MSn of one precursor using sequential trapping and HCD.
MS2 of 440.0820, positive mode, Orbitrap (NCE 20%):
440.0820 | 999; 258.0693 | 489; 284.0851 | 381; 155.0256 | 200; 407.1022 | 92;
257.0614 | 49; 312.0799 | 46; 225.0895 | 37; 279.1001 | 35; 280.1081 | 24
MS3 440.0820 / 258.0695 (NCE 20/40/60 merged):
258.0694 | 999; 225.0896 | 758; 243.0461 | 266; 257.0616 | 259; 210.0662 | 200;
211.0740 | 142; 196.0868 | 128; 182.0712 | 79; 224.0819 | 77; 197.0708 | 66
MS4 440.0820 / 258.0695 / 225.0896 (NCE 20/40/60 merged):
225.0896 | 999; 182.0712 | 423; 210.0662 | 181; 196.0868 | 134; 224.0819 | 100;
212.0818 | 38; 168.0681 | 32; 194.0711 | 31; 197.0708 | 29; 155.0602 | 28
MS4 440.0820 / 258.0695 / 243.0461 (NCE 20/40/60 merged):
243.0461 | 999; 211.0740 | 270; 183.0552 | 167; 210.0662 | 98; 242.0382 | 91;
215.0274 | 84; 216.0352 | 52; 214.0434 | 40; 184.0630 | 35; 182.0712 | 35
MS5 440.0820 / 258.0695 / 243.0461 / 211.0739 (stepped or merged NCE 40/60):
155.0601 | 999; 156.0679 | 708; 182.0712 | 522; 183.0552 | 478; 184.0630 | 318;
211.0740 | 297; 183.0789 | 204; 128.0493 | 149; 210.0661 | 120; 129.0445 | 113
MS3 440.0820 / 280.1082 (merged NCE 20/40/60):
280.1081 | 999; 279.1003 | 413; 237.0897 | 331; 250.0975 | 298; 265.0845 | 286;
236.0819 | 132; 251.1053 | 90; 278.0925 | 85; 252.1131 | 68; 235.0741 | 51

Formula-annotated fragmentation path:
C22H19ClN3O3S+, minus C9H7ClO2 gives C13H12N3OS+, minus HS gives C13H11N3O+
C22H19ClN3O3S+, minus C9H7ClO2 gives C13H12N3OS+, minus CH3 gives C12H9N3OS+, minus S gives C12H9N3O+
C22H19ClN3O3S+, minus C6H5ClOS gives C16H14N3O2+
Anyone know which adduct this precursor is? [M+H]+. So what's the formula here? C22H18ClN3O3S. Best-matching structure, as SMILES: CC(Oc1cccc(Cl)c1)C(=O)Nc1ccc2c(c1)Sc1ncccc1C(=O)N2C. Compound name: 2-(3-chlorophenoxy)-N-(6-methyl-5-oxo-5,6-dihydropyrido[2,3-b][1,5]benzothiazepin-9-yl)propanamide.
